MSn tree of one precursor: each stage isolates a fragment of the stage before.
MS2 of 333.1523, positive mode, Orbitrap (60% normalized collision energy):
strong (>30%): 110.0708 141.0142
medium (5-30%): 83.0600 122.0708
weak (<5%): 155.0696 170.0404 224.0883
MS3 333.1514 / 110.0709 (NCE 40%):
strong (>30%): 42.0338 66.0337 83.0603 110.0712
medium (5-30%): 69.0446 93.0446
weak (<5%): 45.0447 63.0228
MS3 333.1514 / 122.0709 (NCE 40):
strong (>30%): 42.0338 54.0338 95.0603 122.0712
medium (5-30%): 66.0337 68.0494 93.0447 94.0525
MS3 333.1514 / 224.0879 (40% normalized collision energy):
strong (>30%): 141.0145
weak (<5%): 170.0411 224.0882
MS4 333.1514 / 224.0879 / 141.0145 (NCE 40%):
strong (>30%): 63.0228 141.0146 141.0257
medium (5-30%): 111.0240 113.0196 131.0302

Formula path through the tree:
C17H19F2N4O+, minus C12H11F2NO gives C5H8N3+
C17H19F2N4O+, minus C11H11F2NO gives C6H8N3+
C17H19F2N4O+, minus C5H7N3 gives C12H12F2NO+, minus C5H9N gives C7H3F2O+
ADDUCT	[M+H]+
FORMULA	C17H18F2N4O
SMILES	Cc1cc(NC2CCN(C(=O)c3c(F)cccc3F)CC2)ncn1
